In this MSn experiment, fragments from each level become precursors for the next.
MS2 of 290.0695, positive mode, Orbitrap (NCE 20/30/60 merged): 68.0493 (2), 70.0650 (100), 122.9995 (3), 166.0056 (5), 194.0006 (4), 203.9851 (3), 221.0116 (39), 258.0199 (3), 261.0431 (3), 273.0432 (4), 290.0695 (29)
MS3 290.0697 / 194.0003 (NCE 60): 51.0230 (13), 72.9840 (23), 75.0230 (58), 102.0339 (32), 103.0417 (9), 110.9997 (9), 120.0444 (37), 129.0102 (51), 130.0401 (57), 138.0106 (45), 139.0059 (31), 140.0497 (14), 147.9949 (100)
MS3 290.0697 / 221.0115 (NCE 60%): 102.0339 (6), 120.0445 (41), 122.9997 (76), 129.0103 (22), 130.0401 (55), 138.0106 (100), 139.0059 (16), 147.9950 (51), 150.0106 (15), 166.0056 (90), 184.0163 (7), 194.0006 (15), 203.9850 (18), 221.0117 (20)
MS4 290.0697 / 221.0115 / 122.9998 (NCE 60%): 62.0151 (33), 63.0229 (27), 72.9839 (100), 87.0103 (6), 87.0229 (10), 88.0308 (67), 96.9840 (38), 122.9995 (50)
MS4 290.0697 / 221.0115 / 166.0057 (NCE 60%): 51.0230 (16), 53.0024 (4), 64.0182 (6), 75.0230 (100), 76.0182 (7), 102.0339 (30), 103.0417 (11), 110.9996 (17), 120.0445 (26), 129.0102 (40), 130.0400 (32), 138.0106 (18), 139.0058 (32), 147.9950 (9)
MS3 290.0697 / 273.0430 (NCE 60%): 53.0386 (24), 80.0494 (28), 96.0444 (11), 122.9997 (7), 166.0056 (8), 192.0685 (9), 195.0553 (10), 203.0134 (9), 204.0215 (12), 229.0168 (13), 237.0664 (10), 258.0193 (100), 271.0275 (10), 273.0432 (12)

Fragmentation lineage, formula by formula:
C14H13ClN3O2+, minus C4H7N gives C10H6ClN2O2+, minus C2HNO gives C8H5ClNO+
C14H13ClN3O2+, minus H3N gives C14H10ClN2O2+
Which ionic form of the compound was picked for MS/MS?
[M+H]+
What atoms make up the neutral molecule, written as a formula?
C14H12ClN3O2
What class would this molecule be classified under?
Organoheterocyclic compounds / Benzofurans
Structure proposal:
O=c1nc(C2CCCN2)[nH]c2c1oc1ccc(Cl)cc12
